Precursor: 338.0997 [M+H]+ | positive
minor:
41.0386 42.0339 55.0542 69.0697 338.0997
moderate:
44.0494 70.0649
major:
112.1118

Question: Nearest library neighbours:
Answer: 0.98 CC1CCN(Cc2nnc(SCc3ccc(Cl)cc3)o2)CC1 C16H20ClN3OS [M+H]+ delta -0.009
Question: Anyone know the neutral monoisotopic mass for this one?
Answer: 337.0919
Question: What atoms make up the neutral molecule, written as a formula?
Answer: C15H19N3O2S2
Question: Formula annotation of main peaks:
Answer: 112.1118 C7H14N+; 70.0649 C4H8N+; 69.0697 C5H9+; 44.0494 C2H6N+
Question: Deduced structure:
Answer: CC1CCN(Cc2nnc(SCC(=O)c3cccs3)o2)CC1
Question: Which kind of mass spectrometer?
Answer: Orbitrap ID-X, MSn scans merged into one pseudo-MS2
Question: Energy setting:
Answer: NCE 20/30/40/60 merged
